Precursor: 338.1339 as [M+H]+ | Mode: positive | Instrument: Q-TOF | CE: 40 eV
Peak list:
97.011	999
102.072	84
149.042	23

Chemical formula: C16H20FN3O2S
Proposed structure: O=C(NCc1ccoc1)NCC1CC(F)CN1Cc1cccs1
